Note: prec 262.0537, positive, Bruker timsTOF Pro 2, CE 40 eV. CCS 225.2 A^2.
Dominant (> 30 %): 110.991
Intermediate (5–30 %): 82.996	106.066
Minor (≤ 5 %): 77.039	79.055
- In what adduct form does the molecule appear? [M+H]+
- Monoisotopic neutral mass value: 261.0460
- Formulas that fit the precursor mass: C7H10F3NO6 (+1.5 ppm), C13H11NO3S (+1.8 ppm), C5H7F4N5O3 (-8.0 ppm); 29 CHNOPSFCl formulas within 10 ppm
- Molecular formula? C13H11NO3S
- Assign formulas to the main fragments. 110.991 C5H3OS+; 106.066 C7H8N+; 82.996 C4H3S+
- Please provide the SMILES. O=C(NC(C(=O)O)c1ccccc1)c1cccs1
